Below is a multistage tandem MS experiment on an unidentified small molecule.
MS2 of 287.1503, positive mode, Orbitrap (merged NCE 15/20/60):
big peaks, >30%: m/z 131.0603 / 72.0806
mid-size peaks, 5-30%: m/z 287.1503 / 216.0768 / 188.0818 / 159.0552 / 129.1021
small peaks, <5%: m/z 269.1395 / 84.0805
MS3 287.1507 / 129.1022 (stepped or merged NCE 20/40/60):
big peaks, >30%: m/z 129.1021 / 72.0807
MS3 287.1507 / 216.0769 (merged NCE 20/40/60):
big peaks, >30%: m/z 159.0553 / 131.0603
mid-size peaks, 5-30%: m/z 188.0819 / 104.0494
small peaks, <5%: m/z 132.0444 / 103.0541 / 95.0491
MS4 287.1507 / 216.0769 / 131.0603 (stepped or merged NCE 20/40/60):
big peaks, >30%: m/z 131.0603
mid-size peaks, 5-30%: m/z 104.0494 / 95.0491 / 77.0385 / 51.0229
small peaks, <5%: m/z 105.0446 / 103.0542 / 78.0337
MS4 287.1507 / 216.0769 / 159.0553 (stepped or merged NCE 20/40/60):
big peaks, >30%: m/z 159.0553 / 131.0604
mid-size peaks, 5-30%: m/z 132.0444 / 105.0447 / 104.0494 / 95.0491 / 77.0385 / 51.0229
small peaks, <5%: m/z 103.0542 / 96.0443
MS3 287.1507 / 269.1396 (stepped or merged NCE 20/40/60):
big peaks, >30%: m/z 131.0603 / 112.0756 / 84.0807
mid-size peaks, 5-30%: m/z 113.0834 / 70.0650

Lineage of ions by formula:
C15H19N4O2+, minus C9H6N2O gives C6H13N2O+
C15H19N4O2+, minus C4H9N gives C11H10N3O2+, minus C3H3NO2 gives C8H7N2+
C15H19N4O2+, minus C4H9N gives C11H10N3O2+, minus C2H3NO gives C9H7N2O+
C15H19N4O2+, minus H2O gives C15H17N4O+
Identify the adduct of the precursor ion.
[M+H]+
Based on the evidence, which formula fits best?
C15H18N4O2
Elucidated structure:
C(=O)(Cc1ccc2[nH]ncc2c1)NCC(=O)N1CCCC1
